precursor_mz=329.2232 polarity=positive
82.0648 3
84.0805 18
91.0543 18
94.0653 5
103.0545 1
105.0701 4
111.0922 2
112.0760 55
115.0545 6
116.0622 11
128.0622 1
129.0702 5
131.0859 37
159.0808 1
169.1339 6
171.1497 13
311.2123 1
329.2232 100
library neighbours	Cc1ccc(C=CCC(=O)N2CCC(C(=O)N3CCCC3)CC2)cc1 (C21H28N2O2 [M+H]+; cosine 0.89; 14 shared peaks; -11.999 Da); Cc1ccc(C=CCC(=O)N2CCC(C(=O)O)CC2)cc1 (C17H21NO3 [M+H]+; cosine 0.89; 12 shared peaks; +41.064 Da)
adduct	[M+H]+
formula	C20H28N2O2
groups	amide, benzene ring, piperidine
smiles	Cc1ccc(C=CCC(=O)N2CCC(C(=O)NC(C)C)CC2)cc1
name	1-[4-(4-methylphenyl)but-3-enoyl]-N-(propan-2-yl)piperidine-4-carboxamide
instrument	Bruker timsTOF Pro 2
collision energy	20/40/60 eV combined
ccs	188.5
